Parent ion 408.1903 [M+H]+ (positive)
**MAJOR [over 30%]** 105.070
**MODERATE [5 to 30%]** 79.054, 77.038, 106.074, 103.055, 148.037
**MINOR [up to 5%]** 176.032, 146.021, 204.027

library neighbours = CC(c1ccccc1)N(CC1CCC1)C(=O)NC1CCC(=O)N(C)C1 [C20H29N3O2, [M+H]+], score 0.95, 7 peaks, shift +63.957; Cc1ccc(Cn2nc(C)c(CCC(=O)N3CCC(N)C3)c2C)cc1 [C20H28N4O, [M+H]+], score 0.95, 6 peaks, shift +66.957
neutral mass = 407.1821
candidate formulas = C13H31FN3O8P (-0.6 ppm), C18H26ClN7O2 (-1.5 ppm), C21H24F3N3O2 (+2.4 ppm), C14H32F2N3O4PS (+2.7 ppm), C12H31Cl2N7O4 (+3.8 ppm); 109 CHNOPSFCl formulas within 10 ppm
formula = C21H24F3N3O2
fragments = 148.037 C6H5F3N+; 105.070 C8H9+; 103.055 C8H7+; 79.054 C6H7+; 77.038 C6H5+
diagnostic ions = 77.038 = phenyl
smiles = c1(=O)c(C(F)(F)F)cccn1CC(=O)N1CCCN(Cc2ccc(C)cc2)CC1
instrument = Bruker timsTOF Pro 2
collision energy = 60 eV
ccs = 186.4
